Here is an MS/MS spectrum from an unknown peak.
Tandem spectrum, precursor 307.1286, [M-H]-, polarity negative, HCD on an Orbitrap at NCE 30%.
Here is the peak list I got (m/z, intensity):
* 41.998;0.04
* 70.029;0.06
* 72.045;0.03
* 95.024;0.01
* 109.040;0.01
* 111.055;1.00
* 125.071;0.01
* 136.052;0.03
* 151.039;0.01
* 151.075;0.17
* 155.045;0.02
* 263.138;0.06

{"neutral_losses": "CO2 (carbon dioxide) to 263.138", "formula": "C15H20N2O5", "smiles": "COc1cc(CN2CCNC(=O)C2CC(=O)O)cc(OC)c1"}
